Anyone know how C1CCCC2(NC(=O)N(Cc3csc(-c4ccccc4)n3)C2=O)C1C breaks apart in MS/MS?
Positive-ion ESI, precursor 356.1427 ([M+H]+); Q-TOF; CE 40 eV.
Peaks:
strong (30-100%) | 174.0378 [C10H8NS+]
medium (5-30%) | 70.9949,104.0497 [C7H6N+],112.1124 [C7H14N+],176.0339,356.1426 [C19H22N3O2S+]
weak (0-5%) | 95.0858 [C7H11+],167.1183 [C9H15N2O+],201.0656
